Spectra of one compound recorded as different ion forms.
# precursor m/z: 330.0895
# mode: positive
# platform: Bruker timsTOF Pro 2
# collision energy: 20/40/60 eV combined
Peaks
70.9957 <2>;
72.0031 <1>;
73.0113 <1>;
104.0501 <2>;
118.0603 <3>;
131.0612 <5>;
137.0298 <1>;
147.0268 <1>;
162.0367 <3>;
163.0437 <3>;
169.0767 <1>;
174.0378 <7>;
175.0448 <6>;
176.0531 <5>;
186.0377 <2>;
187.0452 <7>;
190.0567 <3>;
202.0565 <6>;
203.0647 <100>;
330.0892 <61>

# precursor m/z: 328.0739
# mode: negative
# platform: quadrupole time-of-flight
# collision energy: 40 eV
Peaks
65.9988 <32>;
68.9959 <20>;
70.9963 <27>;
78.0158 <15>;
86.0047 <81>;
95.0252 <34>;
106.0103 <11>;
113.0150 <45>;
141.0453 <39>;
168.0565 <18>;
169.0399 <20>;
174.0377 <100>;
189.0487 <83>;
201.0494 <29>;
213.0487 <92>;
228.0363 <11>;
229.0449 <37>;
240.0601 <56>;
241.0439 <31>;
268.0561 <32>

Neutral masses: 329.0822 from 330.0895 as [M+H]+, 329.0812 from 328.0739 as [M-H]-.
FORMULA	C14H14F3N3OS
FRAGMENTS	from the [M-H]- precursor, 240.0601 C13H10N3S-; 213.0487 C12H9N2S-; 189.0487 C10H9N2S-; 174.0377 C10H8NS-; 86.0047 C3HFNO-
SMILES	Cc1csc(-c2cccc(NCC(=O)NCC(F)(F)F)c2)n1
